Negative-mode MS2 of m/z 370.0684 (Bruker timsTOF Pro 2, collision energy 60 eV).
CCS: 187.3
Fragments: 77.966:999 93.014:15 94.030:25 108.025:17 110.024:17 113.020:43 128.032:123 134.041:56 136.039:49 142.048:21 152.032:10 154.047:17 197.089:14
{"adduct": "[M-H]-", "formula": "C15H15F2N3O4S", "smiles": "NS(=O)(=O)c1ccc(C(=O)N2CCN(c3cc(F)ccc3F)CC2)o1"}
